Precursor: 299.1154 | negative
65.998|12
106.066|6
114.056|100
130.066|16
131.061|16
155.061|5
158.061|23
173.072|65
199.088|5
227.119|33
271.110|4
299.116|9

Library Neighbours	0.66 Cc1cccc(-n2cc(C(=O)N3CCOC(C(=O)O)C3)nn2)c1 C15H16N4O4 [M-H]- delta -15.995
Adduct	[M-H]-
Neutral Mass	300.1222
Candidate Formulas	C15H16N4O3 (+1.5 ppm), C15H24O2S2 (+3.0 ppm), C9H17N8O2P (+4.9 ppm); 18 CHNOPSFCl formulas within 5 ppm
Formula	C15H16N4O3
Rdbe	10
Groups	carboxylic acid, amide, benzene ring, pyrrolidine
Smiles	Cc1cccc(-n2cc(C(=O)N3CCC(C(=O)O)C3)nn2)c1
Instrument	Orbitrap ID-X, MSn scans merged into one pseudo-MS2
Collision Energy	NCE 20/30/40/60 merged
